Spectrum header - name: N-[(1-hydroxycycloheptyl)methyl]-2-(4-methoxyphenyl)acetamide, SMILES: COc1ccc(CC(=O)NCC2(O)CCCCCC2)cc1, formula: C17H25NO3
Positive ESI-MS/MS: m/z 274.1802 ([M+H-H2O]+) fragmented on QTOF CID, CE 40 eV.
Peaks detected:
{"ms2": [[121.0651, 1.00, "C8H9O+"], [109.1016, 0.15, "C8H13+"], [126.1283, 0.11, "C8H16N+"], [150.0922, 0.05, "C9H12NO+"], [81.0702, 0.05, "C6H9+"], [91.0546, 0.04, "C7H7+"], [77.0394, 0.02, "C6H5+"]]}
